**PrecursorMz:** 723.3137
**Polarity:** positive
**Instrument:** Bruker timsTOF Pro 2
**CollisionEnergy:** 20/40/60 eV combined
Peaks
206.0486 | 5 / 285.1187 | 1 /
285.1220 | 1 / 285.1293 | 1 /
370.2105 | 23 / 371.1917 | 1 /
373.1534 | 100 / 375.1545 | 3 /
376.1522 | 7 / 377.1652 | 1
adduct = [2M+Na]+
neutral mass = 350.1630
formula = C21H22N2O3
rdbe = 12
smiles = CNC(=O)c1ccc(CN(C(=O)c2ccc3c(c2)COC3)C2CC2)cc1
